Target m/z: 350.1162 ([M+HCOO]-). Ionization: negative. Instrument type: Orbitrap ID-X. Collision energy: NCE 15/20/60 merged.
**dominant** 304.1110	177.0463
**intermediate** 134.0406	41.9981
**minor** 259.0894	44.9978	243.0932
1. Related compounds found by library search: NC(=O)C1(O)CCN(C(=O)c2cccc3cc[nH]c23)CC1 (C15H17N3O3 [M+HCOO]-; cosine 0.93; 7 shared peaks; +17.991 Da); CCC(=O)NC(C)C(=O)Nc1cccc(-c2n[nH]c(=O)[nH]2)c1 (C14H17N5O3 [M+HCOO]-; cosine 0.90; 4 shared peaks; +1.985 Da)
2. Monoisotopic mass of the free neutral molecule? 305.1176
3. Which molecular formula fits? C15H16FN3O3
4. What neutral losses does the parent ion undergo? CH2O2 (formic acid from the adduct) to 304.1110
5. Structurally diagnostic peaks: 41.9981 = cyanate
6. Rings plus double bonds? 9
7. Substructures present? amide, alcohol, benzene ring, indole, piperidine, aryl fluoride
8. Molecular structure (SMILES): c12cc(C(=O)N3CCC(O)(C(N)=O)CC3)[nH]c1cccc2F
